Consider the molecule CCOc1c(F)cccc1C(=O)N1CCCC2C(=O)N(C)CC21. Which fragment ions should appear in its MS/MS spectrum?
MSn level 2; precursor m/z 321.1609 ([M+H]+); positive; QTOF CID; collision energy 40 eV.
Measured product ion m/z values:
139.0195	999	C7H4FO2+
139.0560	292	C8H8FO+
167.0507	74	C9H8FO2+
149.0402	74	C9H6FO+
111.0245	57	C6H4FO+
83.0295	49	C5H4F+
91.0546	48	C7H7+
109.0452	37	C7H6F+
111.0607	33	C7H8F+
